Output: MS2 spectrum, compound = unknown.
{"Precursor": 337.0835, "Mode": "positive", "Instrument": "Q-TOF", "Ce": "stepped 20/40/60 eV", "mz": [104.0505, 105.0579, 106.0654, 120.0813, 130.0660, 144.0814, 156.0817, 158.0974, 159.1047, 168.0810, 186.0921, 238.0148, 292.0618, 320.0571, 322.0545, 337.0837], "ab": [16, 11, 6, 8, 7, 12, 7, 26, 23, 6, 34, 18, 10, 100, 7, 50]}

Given [M+H]+, one obtains M = 337.0835 - 1.0073 = 336.0762 Da.
Taking C13H15F3N2O3S from the 105 candidates at 10 ppm (+2.0 ppm error, RDBE 6).
Main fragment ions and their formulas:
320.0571 C13H13F3NO3S+, loss of ammonia (H3N)
292.0618 C12H13F3NO2S+, loss of formamide (or NH3 + CO) (CH3NO)
238.0148 C8H7F3NO2S+, loss of C5H9NO
159.1047 C11H13N+, loss of C2H3F3NO3S
120.0813 C8H10N+, loss of C5H6F3NO3S
Fragments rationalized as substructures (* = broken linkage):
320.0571 *C(=O)C1CCN(c2ccccc2S(=O)(=O)C(F)(F)F)CC1
292.0618 *C1CCN(c2ccccc2S(=O)(=O)C(F)(F)F)CC1
159.1047 *c1ccccc1N1CCC(*)CC1
Record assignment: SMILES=NC(=O)C1CCN(c2ccccc2S(=O)(=O)C(F)(F)F)CC1; formula=C13H15F3N2O3S
